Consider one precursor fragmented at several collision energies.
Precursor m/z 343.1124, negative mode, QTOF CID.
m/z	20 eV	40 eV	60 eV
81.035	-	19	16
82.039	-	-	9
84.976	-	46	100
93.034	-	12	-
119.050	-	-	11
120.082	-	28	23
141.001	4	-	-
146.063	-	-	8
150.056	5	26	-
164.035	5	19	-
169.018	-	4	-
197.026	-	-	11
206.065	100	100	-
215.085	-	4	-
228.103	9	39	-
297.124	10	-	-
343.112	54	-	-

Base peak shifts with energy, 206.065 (C11H12NOS-) first, then 84.976 (C3HOS-) at the top of the ramp.
Q: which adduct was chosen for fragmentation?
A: [M-H]-
Q: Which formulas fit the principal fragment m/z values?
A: 206.065 C11H12NOS-, 164.035 C8H6NO3-, 150.056 C8H8NO2-, 120.082 C8H10N-, 119.050 C8H7O-, 93.034 C6H5O-, 84.976 C3HOS-, 81.035 C5H5O-
Q: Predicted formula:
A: C18H20N2O3S
Q: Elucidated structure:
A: c1(C(=O)N2CSCC2C(=O)Nc2ccc(C)cc2C)occc1C
Q: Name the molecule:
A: N-(2,4-dimethylphenyl)-3-(3-methylfuran-2-carbonyl)-1,3-thiazolidine-4-carboxamide
